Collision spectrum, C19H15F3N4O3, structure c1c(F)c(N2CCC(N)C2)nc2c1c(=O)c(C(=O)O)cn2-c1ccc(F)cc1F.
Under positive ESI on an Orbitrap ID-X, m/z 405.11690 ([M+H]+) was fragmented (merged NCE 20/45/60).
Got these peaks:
227.04134 [19]
247.04750 [31] "C13H6F3N2+"
248.03143 [20]
263.07232 [25]
275.04250 [40] "C14H6F3N2O+"
314.09011 [19] "C17H11F3N3+"
344.10028 [55] "C18H13F3N3O+"
405.11696 [100] "C19H16F3N4O3+"
